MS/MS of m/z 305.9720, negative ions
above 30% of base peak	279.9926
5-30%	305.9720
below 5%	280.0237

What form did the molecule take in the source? [M-H]-
Determine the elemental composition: C14H7Cl2NO3
Instrument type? Orbitrap ID-X
Collision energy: 20% (normalized)
